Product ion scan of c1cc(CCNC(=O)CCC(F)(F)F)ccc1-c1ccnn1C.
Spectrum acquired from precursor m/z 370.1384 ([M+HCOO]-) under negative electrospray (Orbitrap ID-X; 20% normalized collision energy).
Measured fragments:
**major [above 30% of base peak]** 44.998
**moderate [5-30%]** 100.020 [C4H3FNO-]; 284.120 [C16H15FN3O-]; 304.127 [C16H16F2N3O-]
